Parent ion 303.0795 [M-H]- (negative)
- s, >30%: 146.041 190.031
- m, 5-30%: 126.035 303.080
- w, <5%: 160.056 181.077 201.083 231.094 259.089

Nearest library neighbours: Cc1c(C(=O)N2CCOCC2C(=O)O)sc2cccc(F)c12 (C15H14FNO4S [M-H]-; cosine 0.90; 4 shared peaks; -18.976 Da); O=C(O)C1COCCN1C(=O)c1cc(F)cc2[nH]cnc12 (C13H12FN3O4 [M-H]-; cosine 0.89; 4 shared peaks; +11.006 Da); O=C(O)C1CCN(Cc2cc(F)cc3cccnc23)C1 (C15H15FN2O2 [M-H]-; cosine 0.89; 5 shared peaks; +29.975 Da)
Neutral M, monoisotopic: 304.0859
Possible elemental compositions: C15H13FN2O4 (+2.8 ppm), C12H17ClF4O2 (+4.8 ppm), C9H18ClFN2O6 (+10.0 ppm); 64 CHNOPSFCl formulas within 10 ppm
Top-ranked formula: C15H13FN2O4
Structure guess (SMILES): O=C(O)C1COCCN1C(=O)c1cc(F)cc2cccnc12
State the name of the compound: 4-(6-fluoroquinoline-8-carbonyl)morpholine-3-carboxylic acid
Which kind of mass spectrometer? Bruker timsTOF Pro 2
Energy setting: stepped 20/40/60 eV
CCS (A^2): 169.8
